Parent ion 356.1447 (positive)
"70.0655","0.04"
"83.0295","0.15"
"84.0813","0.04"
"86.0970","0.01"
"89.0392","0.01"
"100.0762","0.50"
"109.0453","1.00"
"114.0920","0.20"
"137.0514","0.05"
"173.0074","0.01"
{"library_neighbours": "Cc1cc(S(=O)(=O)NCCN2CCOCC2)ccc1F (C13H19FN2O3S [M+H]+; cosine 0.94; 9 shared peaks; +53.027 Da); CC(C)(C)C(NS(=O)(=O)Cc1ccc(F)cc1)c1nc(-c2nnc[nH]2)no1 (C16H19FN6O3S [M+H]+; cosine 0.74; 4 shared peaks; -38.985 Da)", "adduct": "[M+H]+", "candidate_formulas": "C9H22FN9OS2 (+0.4 ppm), C16H22FN3O3S (+2.3 ppm), C14H30NO3PS2 (-8.6 ppm); 72 CHNOPSFCl formulas within 10 ppm", "formula": "C16H22FN3O3S", "fragments": "114.0920 C6H12NO+, 109.0453 C7H6F+, 100.0762 C5H10NO+", "rdbe": "7", "smiles": "Cc1cc(S(=O)(=O)N(CCC#N)CCN2CCOCC2)ccc1F", "name": "N-(2-cyanoethyl)-4-fluoro-3-methyl-N-[2-(morpholin-4-yl)ethyl]benzene-1-sulfonamide", "instrument": "Bruker timsTOF Pro 2", "collision_energy": "60 eV", "ccs": "176.7"}
